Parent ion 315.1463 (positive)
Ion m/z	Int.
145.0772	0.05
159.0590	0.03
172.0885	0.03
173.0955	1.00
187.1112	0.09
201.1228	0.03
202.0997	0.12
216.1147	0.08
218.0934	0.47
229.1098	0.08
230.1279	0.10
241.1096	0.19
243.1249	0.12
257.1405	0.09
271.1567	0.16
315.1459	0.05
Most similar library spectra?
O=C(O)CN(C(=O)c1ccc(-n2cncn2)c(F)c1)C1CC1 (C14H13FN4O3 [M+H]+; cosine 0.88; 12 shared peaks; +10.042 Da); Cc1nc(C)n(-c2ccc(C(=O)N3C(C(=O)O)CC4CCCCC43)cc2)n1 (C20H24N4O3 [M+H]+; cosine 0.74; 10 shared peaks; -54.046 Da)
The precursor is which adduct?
[M+H]+
Monoisotopic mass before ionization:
314.1379
Which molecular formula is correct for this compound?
C16H18N4O3
Which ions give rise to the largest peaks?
271.1567 C15H19N4O+; 257.1405 C14H17N4O+; 243.1249 C13H15N4O+; 241.1096 C13H13N4O+; 229.1098 C12H13N4O+; 202.0997 C11H12N3O+
Determine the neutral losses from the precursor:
CO2 (carbon dioxide) to 271.1567
Give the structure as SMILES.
Cc1nc(C)n(-c2ccc(C(=O)N(CC(=O)O)C3CC3)cc2)n1
Instrument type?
Bruker timsTOF Pro 2
Which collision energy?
40 eV
Collision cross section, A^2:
181.0
